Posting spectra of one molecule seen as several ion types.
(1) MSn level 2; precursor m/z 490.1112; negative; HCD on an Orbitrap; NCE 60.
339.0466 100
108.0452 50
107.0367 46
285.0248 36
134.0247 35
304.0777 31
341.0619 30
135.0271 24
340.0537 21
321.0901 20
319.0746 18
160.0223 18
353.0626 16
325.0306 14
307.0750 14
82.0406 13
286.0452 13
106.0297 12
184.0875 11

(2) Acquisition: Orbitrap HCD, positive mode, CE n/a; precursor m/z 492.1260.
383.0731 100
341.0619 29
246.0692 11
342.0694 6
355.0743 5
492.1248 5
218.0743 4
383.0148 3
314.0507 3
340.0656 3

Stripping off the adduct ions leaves 491.1185 from 490.1112 as [M-H]-, 491.1187 from 492.1260 as [M+H]+.
Which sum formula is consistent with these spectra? C25H22ClN5O2S. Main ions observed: from the [M-H]- precursor, 353.0626 C18H14ClN4S-, 339.0466 C17H12ClN4S-, 134.0247 C7H4NO2-, 108.0452 C6H6NO-, 82.0406 C3H4N3-. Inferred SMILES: Cc1sc2c(c1C)C(c1ccc(Cl)cc1)=NC(CC(=O)Nc1ccc(O)cc1)c1nnc(C)n1-2. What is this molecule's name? birabresib.
